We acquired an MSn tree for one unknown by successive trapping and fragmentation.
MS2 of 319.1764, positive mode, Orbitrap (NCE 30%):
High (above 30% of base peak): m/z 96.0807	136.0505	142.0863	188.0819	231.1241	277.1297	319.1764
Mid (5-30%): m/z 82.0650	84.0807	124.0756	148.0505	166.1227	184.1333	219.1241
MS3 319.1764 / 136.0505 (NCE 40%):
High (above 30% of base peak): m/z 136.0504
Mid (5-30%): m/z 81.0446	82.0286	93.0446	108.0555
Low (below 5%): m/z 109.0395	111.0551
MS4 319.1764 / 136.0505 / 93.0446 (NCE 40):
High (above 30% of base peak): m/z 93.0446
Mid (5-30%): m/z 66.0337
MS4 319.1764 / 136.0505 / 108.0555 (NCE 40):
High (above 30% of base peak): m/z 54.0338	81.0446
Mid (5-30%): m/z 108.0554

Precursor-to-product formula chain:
C16H23N4O3+, minus C10H17NO2 gives C6H6N3O+, minus CHNO gives C5H5N2+
C16H23N4O3+, minus C10H17NO2 gives C6H6N3O+, minus CO gives C5H6N3+
Which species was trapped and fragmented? [M+H]+
Proposed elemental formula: C16H22N4O3
Give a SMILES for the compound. CCCOCC(=O)N1CCC(n2c(=O)[nH]c3cccnc32)CC1
